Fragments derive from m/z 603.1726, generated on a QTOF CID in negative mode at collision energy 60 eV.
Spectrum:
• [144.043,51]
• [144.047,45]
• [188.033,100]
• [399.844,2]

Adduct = [2M-H]-
Formula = C15H14N2O5
Fragments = 144.047 C9H6NO-
Smiles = O=C(O)C1COCCN1C(=O)c1coc(-c2ccccc2)n1
